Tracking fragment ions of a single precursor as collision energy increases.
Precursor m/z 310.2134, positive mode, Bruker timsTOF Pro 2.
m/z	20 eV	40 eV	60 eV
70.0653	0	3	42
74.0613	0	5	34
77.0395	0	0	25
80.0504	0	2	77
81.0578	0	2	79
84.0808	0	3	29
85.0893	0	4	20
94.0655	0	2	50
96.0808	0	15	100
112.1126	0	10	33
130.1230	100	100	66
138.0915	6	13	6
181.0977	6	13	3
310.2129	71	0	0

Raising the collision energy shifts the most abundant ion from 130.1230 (C7H16NO+) to 96.0808 (C6H10N+).
{"adduct": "[M+H]+", "formula": "C16H27N3O3", "smiles": "C1(C)(CC)CN(C(=O)NCC(C)c2c(C)noc2C)CCO1"}
